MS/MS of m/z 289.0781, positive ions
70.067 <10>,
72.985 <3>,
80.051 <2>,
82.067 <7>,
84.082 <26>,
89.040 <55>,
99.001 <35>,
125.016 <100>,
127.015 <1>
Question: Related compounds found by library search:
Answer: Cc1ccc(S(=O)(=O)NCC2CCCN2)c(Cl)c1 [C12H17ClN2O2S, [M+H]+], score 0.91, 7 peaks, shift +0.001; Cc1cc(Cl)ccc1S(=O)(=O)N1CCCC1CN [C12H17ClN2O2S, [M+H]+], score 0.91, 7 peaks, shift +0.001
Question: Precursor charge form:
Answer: [M+H]+
Question: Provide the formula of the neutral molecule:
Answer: C12H17ClN2O2S
Question: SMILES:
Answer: S(=O)(=O)(NCC1CCCN1)c1ccc(Cl)cc1C
Question: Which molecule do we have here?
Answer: 4-chloro-2-methyl-N-[(pyrrolidin-2-yl)methyl]benzene-1-sulfonamide
Question: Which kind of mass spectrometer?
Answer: Bruker timsTOF Pro 2
Question: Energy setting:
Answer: 60 eV
Question: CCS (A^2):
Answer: 166.7
